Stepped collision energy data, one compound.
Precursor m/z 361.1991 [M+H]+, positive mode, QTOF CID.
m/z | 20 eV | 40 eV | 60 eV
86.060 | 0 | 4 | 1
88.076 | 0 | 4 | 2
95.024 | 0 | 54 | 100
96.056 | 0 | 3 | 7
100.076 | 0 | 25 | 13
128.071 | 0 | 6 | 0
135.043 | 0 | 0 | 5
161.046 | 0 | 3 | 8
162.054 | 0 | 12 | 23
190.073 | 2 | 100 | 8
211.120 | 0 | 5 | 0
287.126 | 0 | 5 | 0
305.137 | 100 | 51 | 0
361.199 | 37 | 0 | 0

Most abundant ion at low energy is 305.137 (C13H17N6O3+); at high energy it is 95.024 (C4H3N2O+).
Proposed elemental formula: C17H24N6O3. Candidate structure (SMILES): CC(C)(C)n1cc(C(=O)Nc2cnn(CC(=O)N3CCOCC3)c2)cn1.
